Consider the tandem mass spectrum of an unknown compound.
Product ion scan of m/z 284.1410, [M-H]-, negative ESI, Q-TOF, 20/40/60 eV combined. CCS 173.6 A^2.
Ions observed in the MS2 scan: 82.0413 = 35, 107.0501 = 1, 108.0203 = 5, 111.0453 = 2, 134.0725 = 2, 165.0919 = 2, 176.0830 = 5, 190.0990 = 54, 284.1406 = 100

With [M-H]- as the ion type, we get M = 284.1410 + 1.0073 = 285.1483.
Mass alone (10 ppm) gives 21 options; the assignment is C16H19N3O2, error +1.9 ppm, RDBE 9.
Main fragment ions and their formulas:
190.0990 C10H12N3O-, loss of C6H6O
176.0830 C9H10N3O-, loss of C7H8O
108.0203 C4H2N3O-, loss of C12H16O
82.0413 C3H4N3-, loss of C13H14O2
Fragment-to-structure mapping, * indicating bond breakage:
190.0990 *n1nccc1NC(=O)CC1C=CCC1
176.0830 *Nc1ccnn1Cc1ccc(C)o1
108.0203 *C(=O)Nc1ccnn1*
82.0413 *Nc1ccnn1*
Candidate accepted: Cc1ccc(Cn2nccc2NC(=O)CC2C=CCC2)o1, C16H19N3O2.
